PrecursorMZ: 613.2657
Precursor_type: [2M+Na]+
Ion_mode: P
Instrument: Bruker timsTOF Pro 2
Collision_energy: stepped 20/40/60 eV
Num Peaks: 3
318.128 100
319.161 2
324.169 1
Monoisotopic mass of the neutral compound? 295.1384. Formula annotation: C16H19F2NO2.
